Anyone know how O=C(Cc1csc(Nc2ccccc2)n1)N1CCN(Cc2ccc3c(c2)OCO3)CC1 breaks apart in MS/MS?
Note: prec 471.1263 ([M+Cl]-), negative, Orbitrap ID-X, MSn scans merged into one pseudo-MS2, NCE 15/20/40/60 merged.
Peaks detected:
mass 68.980, abundance 6.3
mass 96.975, abundance 3.8
mass 117.046, abundance 100.0
mass 215.028, abundance 21.2
mass 435.150, abundance 21.7
